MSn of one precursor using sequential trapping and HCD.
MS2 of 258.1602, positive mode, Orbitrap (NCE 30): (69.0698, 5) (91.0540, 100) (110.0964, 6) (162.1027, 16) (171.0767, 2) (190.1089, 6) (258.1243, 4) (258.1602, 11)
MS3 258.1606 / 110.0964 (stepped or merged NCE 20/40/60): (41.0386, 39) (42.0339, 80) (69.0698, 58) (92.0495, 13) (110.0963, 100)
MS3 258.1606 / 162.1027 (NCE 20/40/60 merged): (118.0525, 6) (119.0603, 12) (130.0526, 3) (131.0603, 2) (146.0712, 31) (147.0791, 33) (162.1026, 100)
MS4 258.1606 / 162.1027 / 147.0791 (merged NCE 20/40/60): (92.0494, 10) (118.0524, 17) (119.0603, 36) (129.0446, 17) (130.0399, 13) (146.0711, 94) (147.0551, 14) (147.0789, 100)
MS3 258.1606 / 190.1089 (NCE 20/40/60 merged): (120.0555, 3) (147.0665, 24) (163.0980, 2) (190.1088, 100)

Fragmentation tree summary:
C15H20N3O+, minus C6H8O gives C9H12N3+, minus CH3 gives C8H9N3+
1. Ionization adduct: [M+H]+
2. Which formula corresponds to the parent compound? C15H19N3O
3. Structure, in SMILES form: c1ccc(CNc2nnc(CC3CCCC3)o2)cc1
